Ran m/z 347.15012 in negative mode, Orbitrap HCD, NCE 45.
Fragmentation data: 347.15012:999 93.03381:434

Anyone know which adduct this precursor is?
[M-H]-
Molecule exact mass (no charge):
348.1586
What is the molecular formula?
C20H20N4O2
